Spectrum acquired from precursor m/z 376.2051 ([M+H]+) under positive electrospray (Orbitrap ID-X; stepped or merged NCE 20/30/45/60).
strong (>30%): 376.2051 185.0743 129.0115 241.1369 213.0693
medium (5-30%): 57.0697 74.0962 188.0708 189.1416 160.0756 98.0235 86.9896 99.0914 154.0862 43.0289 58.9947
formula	C20H29N3O2S
fragments	241.1369 C12H21N2OS+, 213.0693 C9H13N2O2S+, 189.1416 C9H21N2S+, 188.0708 C11H10NO2+, 185.0743 C8H13N2OS+, 160.0756 C10H10NO+, 74.0962 C4H12N+, 57.0697 C4H9+
diagnostic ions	57.0697 = butyl cation
smiles	CCCCN=C1SC(CC(=O)Nc2cccc(C)c2)C(=O)N1CCCC
